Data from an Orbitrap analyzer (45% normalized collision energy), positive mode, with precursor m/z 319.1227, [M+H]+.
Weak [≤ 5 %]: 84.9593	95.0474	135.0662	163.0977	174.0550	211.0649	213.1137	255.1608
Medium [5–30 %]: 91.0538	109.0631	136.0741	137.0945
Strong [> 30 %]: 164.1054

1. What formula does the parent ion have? C15H19N4O2S+
2. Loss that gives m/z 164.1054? C7H7O2S
3. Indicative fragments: 91.0538 = benzyl/tropylium
4. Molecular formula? C15H18N4O2S
5. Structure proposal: O=S(=O)(Cc1ccccc1)Nc1cnc(N2CCCC2)nc1
